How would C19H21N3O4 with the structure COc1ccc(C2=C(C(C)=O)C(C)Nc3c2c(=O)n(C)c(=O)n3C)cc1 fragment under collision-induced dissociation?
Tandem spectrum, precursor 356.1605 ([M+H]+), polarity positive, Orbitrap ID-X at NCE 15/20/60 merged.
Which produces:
Abundant [30-100%]: 191.082 [C10H11N2O2+], 248.103 [C12H14N3O3+]
Less abundant [5-30%]: 163.087 [C9H11N2O+], 164.071
Low abundance [0-5%]: 136.076, 146.060
